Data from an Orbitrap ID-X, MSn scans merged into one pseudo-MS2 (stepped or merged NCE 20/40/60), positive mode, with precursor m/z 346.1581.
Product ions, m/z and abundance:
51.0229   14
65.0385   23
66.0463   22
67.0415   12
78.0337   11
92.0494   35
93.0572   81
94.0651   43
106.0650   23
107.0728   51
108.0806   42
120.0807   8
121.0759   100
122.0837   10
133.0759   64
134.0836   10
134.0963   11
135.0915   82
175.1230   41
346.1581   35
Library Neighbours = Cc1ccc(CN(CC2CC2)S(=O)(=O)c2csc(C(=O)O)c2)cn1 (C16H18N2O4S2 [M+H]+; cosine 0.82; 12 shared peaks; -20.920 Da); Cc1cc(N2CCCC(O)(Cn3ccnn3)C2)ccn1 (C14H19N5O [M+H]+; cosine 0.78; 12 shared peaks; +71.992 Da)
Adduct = [M+H]+
Formula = C18H23N3O2S
Groups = sulfonamide, benzene ring, pyridine, piperidine
Smiles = Cc1cc(N2CCC(CNS(=O)(=O)c3ccccc3)CC2)ccn1
